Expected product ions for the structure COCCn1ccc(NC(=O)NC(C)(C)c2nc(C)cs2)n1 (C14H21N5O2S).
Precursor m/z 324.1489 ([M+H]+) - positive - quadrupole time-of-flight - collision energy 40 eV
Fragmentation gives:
MINOR: 110.035 [C4H4N3O+]; 110.072 [C5H8N3+]; 142.098 [C6H12N3O+]
MAJOR: 136.051 [C6H6N3O+]; 140.053 [C7H10NS+]; 168.077 [C7H10N3O2+]
Collision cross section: 174.4
